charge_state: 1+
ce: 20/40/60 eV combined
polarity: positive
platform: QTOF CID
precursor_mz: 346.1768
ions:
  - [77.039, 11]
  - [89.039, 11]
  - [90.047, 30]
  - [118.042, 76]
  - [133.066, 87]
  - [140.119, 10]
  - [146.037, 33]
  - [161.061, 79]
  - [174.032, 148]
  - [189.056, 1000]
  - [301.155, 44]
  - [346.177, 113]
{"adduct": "[M+H]+", "formula": "C18H23N3O4", "smiles": "COc1ccc2oc(C)c(C(=O)N3CCN(C(C)C(N)=O)CC3)c2c1"}
